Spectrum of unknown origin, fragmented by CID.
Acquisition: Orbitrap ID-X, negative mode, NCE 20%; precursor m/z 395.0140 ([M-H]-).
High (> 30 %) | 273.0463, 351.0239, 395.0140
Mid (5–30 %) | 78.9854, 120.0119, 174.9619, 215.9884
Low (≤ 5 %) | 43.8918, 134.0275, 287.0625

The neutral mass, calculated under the [M-H]- assumption, is 395.0140 + 1.0073 = 396.0213 Da.
Mass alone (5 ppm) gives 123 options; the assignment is C13H17ClN2O6S2, error -1.0 ppm, RDBE 6.
Observed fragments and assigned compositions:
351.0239 C12H16ClN2O4S2-, loss of carbon dioxide (CO2)
273.0463 C11H14ClN2O2S-, loss of C2H2O4S
215.9884 C8H7ClNO2S-, loss of C5H9NO4S
174.9619 C6H4ClO2S-, loss of C7H12N2O4S
120.0119 C3H6NO2S-, loss of C10H10ClNO4S
78.9854 CH3O2S-, loss of C12H13ClN2O4S
Answer: C13H17ClN2O6S2, C1CN(S(C)(=O)=O)CCN(S(=O)(=O)c2cc(Cl)cc(C(=O)O)c2)C1
